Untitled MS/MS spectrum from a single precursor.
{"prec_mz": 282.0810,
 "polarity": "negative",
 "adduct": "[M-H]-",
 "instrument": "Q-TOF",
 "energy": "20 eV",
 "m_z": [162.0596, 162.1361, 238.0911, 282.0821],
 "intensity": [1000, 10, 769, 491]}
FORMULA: C13H17NO4S
SMILES: O=C(O)c1cccc(S(=O)(=O)N2CCCCCC2)c1
